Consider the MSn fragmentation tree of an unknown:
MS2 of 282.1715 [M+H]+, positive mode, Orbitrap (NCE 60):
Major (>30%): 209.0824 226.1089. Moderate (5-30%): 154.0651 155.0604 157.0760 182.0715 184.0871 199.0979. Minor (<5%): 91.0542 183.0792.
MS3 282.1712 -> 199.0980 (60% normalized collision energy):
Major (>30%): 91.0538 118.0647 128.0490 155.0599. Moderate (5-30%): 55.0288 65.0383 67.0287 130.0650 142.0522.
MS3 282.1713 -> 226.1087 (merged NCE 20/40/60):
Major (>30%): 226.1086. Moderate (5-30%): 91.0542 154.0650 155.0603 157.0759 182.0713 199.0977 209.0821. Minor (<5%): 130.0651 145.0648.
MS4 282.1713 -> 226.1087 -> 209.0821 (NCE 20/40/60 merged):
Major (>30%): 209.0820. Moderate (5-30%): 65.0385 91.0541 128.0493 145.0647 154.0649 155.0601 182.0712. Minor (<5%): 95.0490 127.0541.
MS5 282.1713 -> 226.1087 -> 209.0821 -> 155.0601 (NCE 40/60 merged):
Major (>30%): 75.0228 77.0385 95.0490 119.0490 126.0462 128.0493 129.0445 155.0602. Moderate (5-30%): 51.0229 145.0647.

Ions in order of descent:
C16H20N5+ -(C4H8)-> C12H12N5+ -(H3N)-> C12H9N4+ -(C2H2N2)-> C10H7N2+
formula	C16H19N5
class	Azoles / Pyrazoles
smiles	Cc1ccc(-c2nn(C(C)(C)C)c3ncnc(N)c23)cc1
